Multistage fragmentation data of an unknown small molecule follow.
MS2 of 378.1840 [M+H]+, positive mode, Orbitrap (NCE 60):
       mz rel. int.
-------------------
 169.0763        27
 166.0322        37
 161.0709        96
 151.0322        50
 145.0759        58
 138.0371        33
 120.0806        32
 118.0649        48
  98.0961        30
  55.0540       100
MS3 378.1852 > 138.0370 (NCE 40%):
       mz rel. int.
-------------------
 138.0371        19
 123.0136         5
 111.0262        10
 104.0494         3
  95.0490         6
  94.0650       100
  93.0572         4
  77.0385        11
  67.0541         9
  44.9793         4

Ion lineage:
C19H28N3O3S+ -(C12H20N2O3)-> C7H8NS+
Q: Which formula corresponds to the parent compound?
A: C19H27N3O3S
Q: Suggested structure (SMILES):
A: CCCCN1N=C(C(=O)N2CCCCCC2)S(=O)(=O)c2ccc(C)cc21
Q: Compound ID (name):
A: 1-AZEPANYL(1-BUTYL-7-METHYL-4,4-DIOXIDO-1H-4,1,2-BENZOTHIADIAZIN-3-YL)METHANONE
